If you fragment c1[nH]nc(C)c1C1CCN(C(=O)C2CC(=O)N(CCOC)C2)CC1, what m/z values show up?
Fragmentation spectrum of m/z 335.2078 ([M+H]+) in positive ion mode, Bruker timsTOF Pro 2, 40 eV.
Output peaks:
82.0647;0.13 88.0755;0.61 110.0600;1.00 121.0762;0.11 135.0917;0.12 149.1077;0.10
166.1345;0.09 220.1443;0.17 248.1400;0.45 260.1397;0.10 274.1546;0.16 303.1813;0.61
CCS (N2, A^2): 167.2
